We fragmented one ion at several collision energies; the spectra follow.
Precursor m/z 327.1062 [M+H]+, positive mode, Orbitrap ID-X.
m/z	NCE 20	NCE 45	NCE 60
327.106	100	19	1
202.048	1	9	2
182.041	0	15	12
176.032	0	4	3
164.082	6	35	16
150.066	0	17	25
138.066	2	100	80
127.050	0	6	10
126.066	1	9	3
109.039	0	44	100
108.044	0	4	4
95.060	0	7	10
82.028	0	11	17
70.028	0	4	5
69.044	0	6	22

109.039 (C5H5N2O+) becomes the base peak at high energy, while 327.106 (C14H14F3N4O2+) holds that role at low energy.
Q: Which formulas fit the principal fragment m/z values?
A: 182.041 C9H6F2NO+, 164.082 C8H10N3O+, 150.066 C7H8N3O+, 138.066 C6H8N3O+, 109.039 C5H5N2O+, 69.044 C3H5N2+
Q: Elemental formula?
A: C14H13F3N4O2
Q: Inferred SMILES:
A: c1(OC2CN(c3nccc(OC)n3)C2)ccnc(C(F)(F)F)c1
